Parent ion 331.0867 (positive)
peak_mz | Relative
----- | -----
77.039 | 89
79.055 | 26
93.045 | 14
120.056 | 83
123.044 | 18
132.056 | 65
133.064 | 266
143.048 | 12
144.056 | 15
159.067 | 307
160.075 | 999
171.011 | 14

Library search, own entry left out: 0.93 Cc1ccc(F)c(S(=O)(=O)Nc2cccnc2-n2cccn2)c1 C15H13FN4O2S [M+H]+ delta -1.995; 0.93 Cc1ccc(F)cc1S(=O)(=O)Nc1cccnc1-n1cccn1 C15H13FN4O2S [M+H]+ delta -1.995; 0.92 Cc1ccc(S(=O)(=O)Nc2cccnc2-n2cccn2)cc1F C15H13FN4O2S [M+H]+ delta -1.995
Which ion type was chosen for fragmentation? [M+H]+
State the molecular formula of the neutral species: C15H14N4O3S
Enter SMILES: COc1ccccc1S(=O)(=O)Nc1cccnc1-n1cccn1
What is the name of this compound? 2-methoxy-N-[2-(1H-pyrazol-1-yl)pyridin-3-yl]benzene-1-sulfonamide
Which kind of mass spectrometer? Bruker timsTOF Pro 2
CE: 40 eV
CCS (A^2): 166.7
